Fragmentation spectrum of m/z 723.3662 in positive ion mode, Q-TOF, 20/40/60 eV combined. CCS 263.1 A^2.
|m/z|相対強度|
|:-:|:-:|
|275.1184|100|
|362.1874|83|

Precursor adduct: [2M+H]+. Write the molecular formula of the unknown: C22H23N3O2. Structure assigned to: 2-methyl-4-(morpholine-4-carbonyl)-N-[(quinolin-3-yl)methyl]aniline. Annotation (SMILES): c1ccc2ncc(CNc3ccc(C(=O)N4CCOCC4)cc3C)cc2c1.
